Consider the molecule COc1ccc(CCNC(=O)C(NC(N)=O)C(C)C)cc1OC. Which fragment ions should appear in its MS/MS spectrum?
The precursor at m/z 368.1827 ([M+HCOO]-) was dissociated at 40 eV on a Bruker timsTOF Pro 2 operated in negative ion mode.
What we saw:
MODERATE (5 to 30%): 121.029 [C7H5O2-], 141.066 [C6H9N2O2-]
MAJOR (over 30%): 136.052 [C6H6N3O-], 279.171 [C15H23N2O3-], 115.088 [C5H11N2O-]
CCS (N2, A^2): 185.0
